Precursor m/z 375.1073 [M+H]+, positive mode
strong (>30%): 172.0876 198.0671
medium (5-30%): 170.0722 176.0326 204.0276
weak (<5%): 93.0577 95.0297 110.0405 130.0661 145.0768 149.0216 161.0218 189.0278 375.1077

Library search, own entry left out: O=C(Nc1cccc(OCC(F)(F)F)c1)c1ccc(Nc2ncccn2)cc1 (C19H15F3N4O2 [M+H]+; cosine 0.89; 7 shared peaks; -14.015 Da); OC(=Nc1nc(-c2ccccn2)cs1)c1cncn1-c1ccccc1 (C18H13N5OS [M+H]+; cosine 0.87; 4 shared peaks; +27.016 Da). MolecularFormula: C18H13F3N4O2. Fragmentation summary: 204.0276 C8H5F3NO2+; 176.0326 C7H5F3NO+; 161.0218 C7H4F3O+. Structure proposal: O=C(Nc1cccc(OC(F)(F)F)c1)c1ccc(Nc2ncccn2)cc1. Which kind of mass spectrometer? Bruker timsTOF Pro 2. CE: 40 eV. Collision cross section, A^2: 181.6.
